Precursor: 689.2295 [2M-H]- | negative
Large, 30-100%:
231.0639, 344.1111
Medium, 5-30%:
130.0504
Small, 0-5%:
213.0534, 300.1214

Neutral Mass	345.1188
Formula	C16H18F3NO4
Smiles	CC(CC(=O)N1CCOCC1C(=O)O)c1ccccc1C(F)(F)F
Instrument	Bruker timsTOF Pro 2
Collision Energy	40 eV
Ccs	242.1
